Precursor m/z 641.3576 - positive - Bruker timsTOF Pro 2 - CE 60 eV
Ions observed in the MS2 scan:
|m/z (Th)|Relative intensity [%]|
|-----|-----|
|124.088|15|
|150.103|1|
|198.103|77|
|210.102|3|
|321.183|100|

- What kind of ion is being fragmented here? [2M+H]+
- Determine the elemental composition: C18H20N6
- Substructure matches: benzene ring, pyrimidine
- What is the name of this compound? 2-phenyl-4-[3-(propan-2-yl)-5H,6H,7H,8H-[1,2,4]triazolo[4,3-a]pyrazin-7-yl]pyrimidine
- Translate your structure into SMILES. C(C)(C)c1nnc2n1CCN(c1ccnc(-c3ccccc3)n1)C2
